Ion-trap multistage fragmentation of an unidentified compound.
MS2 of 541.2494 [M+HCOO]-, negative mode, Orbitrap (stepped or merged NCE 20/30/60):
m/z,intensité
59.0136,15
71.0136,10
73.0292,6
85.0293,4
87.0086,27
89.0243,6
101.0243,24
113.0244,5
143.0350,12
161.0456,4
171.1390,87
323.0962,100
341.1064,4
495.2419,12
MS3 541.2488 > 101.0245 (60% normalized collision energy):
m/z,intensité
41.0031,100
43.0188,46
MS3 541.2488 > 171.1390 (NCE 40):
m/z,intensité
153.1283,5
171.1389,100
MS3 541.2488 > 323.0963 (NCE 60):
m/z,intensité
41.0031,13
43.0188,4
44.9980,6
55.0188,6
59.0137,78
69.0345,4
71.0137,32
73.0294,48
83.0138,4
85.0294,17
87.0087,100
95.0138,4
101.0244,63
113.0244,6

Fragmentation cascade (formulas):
C23H41O14- -(C19H36O11)-> C4H5O3-
C23H41O14- -(C13H22O12)-> C10H19O2-
C23H41O14- -(C11H22O4)-> C12H19O10-
Formula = C22H40O12
Class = Lipids and lipid-like molecules / Saccharolipids
Smiles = C(CCCCC(=O)OCC1OC(OC2OC(CO)C(O)C(O)C2O)C(O)C(O)C1O)CC(C)C
